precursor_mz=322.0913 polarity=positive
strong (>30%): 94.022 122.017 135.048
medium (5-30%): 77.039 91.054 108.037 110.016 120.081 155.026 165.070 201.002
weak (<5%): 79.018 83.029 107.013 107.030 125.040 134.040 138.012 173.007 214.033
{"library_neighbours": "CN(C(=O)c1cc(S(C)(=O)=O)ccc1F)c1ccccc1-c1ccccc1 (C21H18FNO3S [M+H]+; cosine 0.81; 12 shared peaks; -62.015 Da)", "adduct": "[M+H]+", "neutral_mass": "321.0835", "formula": "C16H16FNO3S", "fragments": "201.002 C8H6FO3S+, 122.017 C7H3FO+, 94.022 C6H3F+, 91.054 C7H7+, 77.039 C6H5+", "diagnostic_ions": "77.039 = phenyl", "smiles": "Cc1cccc(N(C)C(=O)c2cc(S(C)(=O)=O)ccc2F)c1", "instrument": "Bruker timsTOF Pro 2", "collision_energy": "60 eV", "ccs": "168.0"}
